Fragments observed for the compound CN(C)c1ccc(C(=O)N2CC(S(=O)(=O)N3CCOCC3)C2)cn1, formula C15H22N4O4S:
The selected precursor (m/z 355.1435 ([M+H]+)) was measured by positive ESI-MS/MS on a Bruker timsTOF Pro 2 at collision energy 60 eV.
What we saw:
- 80.049 (5) C5H6N+
- 94.066 (13)
- 107.060 (16) C6H7N2+
- 121.077 (49) C7H9N2+
- 122.084 (100) C7H10N2+
- 135.056 (13) C7H7N2O+
- 135.092 (9) C8H11N2+
- 146.047 (5) C8H6N2O+
- 147.055 (25) C8H7N2O+
- 148.087 (5) C8H10N3+
- 149.071 (11) C8H9N2O+
- 151.087 (5) C8H11N2O+
- 162.102 (5) C9H12N3+
- 163.074 (5)
- 175.074 (20)
- 178.097 (14) C9H12N3O+
- 188.082 (5) C10H10N3O+
- 189.089 (4)
- 190.098 (48) C10H12N3O+
- 204.113 (9) C11H14N3O+
Collision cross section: 190.0
